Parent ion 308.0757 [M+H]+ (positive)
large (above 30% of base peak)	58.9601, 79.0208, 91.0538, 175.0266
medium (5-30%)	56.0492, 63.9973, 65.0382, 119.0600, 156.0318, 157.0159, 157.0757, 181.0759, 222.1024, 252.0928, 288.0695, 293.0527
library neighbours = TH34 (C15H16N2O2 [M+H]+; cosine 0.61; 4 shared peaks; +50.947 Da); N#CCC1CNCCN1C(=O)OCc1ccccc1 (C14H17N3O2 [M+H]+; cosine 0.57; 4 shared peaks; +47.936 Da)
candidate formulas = C15H12ClF2N3 (-1.2 ppm), C9H20Cl2FN3OS (-1.3 ppm), C11H13N7S2 (+3.4 ppm), C9H10N9O2P (-3.5 ppm); 26 CHNOPSFCl formulas within 5 ppm
formula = C15H12ClF2N3
fragments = 293.0527 C14H10ClF2N3+, 222.1024 C14H12N3+, 91.0538 C7H7+
neutral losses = CH3 (a methyl radical) to 293.0527
smiles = Cc1ccc(-c2cc3nc(C)cc(C(F)(F)Cl)n3n2)cc1
instrument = Orbitrap ID-X
collision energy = NCE 60%
